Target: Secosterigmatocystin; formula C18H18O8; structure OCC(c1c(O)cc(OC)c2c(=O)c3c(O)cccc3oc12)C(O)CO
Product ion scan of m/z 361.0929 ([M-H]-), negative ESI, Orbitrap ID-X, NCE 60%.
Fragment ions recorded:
(228.042;100) C13H8O4-
(240.042;86) C14H8O4-
(242.057;18) C14H10O4-
(251.034;12) C15H7O4-
(255.028;65) C14H7O5-
(256.036;34) C14H8O5-
(267.028;70) C15H7O5-
(268.036;36) C15H8O5-
(269.044;26) C15H9O5-
(280.036;14) C16H8O5-
(281.044;15) C16H9O5-
(283.060;29) C16H11O5-
